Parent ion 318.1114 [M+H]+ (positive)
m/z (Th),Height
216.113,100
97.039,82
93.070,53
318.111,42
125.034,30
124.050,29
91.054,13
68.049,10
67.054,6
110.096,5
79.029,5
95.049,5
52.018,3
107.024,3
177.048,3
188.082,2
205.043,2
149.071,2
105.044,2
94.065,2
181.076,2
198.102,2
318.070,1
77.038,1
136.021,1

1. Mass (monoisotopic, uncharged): 317.1043
2. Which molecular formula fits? C15H16ClN5O
3. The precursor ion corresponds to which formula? C15H17ClN5O+
4. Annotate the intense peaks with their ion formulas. 216.113 C12H14N3O+; 124.050 C5H6N3O+; 93.070 C7H9+; 91.054 C7H7+; 68.049 C4H6N+
5. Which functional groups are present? amide, piperidine, pyrrolidine, pyrazole, aryl chloride
6. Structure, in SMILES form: O=C(c1cnccn1)N1C2CCC1CC(n1cc(Cl)cn1)C2
7. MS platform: Orbitrap ID-X
8. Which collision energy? NCE 20/30/60 merged
